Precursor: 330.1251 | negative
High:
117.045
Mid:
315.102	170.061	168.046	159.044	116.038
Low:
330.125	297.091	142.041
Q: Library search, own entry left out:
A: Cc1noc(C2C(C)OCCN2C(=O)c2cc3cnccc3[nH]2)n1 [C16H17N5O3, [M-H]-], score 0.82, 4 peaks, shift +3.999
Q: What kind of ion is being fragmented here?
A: [M-H]-
Q: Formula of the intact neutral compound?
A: C20H17N3O2
Q: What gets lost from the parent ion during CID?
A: CH3 (a methyl radical) to 315.102
Q: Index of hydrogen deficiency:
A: 14
Q: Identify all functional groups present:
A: amide, methoxy, benzene ring, pyridine
Q: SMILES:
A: COc1ccc2cc(CNC(=O)c3c[nH]c4ncccc34)ccc2c1
Q: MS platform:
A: Bruker timsTOF Pro 2
Q: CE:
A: 40 eV
Q: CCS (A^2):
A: 191.4
